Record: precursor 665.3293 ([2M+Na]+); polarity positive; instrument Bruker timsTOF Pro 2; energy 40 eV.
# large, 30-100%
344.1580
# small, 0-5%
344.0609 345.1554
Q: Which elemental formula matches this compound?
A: C16H23N3O4
Q: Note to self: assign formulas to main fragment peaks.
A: 344.1580 C16H23N3NaO4+
